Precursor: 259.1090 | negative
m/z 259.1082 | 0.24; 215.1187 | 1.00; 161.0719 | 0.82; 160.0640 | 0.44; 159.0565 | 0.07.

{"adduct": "[M-H]-", "neutral_mass": "260.1161", "candidate_formulas": "C14H16N2O3 (+0.7 ppm), C11H20ClF3O (+3.1 ppm), C14H16F4 (-9.8 ppm); 18 CHNOPSFCl formulas within 10 ppm", "formula": "C14H16N2O3", "smiles": "Cc1cc(C)c2oc(N3CCC(C(=O)O)C3)nc2c1", "instrument": "Bruker timsTOF Pro 2", "collision_energy": "stepped 20/40/60 eV", "ccs": "185.6"}
